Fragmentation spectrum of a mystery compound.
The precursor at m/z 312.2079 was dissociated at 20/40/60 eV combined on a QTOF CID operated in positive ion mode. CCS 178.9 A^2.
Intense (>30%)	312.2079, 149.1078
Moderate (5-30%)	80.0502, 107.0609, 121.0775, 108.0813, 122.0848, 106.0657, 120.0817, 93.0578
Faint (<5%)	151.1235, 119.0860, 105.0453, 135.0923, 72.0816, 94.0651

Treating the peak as [M+H]+ leaves a neutral of 312.2079 - 1.0073 = 311.2006 Da.
15 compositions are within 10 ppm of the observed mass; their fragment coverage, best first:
C16H26FN3O2 -0.9 ppm, 100%
C19H25N3O +2.8 ppm, 100%
C12H22FN9 +7.7 ppm, 100%
C16H29N3OS -8.1 ppm, 100%
C17H30NO2P -2.5 ppm, 48%
Both C19H25N3O and C12H22FN9 annotate the same product ions, yet the formula is C19H25N3O (+2.8 ppm, RDBE 9).
Annotated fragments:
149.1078 C9H13N2+, loss of C10H13NO
121.0775 C7H9N2+, loss of C12H17NO
108.0813 C7H10N+, loss of C12H16N2O
107.0609 C6H7N2+, loss of C13H19NO
80.0502 C5H6N+, loss of C14H20N2O
All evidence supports C19H25N3O with the connectivity CN(C(=O)NCCc1cccc(C)c1)C(CC)c1ccncc1.
